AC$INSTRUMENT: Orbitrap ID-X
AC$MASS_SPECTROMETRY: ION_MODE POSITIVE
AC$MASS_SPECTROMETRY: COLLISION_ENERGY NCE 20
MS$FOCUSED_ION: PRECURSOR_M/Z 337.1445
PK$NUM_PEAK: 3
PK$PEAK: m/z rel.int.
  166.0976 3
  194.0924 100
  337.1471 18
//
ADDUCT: [M+H-2H2O]+
FORMULA: C22H20N4O2
